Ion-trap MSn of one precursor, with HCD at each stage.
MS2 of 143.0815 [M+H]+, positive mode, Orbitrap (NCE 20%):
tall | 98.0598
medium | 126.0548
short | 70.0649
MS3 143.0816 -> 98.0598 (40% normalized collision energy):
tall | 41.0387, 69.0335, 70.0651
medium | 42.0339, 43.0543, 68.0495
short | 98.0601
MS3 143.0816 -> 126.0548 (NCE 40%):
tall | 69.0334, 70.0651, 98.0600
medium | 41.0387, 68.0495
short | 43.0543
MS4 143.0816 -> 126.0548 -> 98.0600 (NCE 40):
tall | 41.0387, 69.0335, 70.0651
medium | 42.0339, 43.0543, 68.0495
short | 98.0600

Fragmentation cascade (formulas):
C6H11N2O2+ -(CH3NO)-> C5H8NO+
C6H11N2O2+ -(H3N)-> C6H8NO2+ -(CO)-> C5H8NO+
Formula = C6H10N2O2
Class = Amino acids, peptides, and analogues
Smiles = NC(=O)CN1CCCC1=O
Name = piracetam
